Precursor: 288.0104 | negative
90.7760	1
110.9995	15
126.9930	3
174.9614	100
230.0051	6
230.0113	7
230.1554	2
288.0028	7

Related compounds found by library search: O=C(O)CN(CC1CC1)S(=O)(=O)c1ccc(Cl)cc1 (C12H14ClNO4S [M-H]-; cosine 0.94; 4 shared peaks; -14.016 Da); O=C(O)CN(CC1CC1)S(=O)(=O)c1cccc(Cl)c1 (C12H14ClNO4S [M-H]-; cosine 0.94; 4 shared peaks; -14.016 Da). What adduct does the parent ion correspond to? [M-H]-. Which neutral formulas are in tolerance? C11H12ClNO4S (+0.4 ppm), C10H4FN7OS (-1.8 ppm), C8H9FN5O2PS (-7.6 ppm), C15H3F4NO (+9.0 ppm); 52 CHNOPSFCl formulas within 10 ppm. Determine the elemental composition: C11H12ClNO4S. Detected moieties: carboxylic acid, sulfonamide, benzene ring, aryl chloride. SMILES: C=CCN(CC(=O)O)S(=O)(=O)c1ccc(Cl)cc1. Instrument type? Bruker timsTOF Pro 2. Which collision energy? 20/40/60 eV combined. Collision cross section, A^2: 243.1.
